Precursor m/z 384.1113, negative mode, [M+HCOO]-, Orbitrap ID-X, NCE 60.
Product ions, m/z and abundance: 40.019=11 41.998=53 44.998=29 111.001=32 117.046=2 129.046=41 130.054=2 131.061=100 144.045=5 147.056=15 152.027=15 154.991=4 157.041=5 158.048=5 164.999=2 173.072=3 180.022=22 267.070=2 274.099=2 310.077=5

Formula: C19H18ClN3O
Smiles: O=C(Cc1c[nH]c2ncccc12)NC1(c2ccc(Cl)cc2)CCC1
